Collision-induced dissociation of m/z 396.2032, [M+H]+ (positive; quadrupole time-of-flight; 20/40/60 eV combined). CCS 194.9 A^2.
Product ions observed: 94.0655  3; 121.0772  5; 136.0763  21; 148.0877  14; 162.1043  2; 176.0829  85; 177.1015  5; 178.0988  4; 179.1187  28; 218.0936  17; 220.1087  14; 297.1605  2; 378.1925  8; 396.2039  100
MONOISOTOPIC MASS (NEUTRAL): 395.1957. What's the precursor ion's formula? C21H26N5O3+. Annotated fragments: 218.0936 C11H12N3O2+; 179.1187 C10H15N2O+; 176.0829 C9H10N3O+; 148.0877 C8H10N3+; 136.0763 C8H10NO+. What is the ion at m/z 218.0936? C11H12N3O2+. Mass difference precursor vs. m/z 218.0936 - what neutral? C10H14N2O. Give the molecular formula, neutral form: C21H25N5O3. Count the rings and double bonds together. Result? 12. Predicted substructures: amide; phenol; aniline nitrogen; benzene ring; piperazine; pyrazole; pyrimidine. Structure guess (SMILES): Cc1nc2cc(O)nn2c(C)c1CCC(=O)N1CCN(c2ccccc2O)CC1.
